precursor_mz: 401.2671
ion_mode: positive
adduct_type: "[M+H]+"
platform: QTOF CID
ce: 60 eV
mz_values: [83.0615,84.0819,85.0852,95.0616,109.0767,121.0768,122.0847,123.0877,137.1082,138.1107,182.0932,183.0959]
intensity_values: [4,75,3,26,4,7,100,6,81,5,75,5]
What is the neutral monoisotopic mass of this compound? 400.2587. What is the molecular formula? C21H32N6O2. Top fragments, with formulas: 182.0932 C8H12N3O2+; 137.1082 C8H13N2+; 122.0847 C7H10N2+. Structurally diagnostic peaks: 84.0819 = tetrahydropyridinium (piperidine type). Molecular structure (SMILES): CC(C)(C)c1n[nH]cc1CN1CCCC(n2ncc(N3CCOCC3)cc2=O)C1.
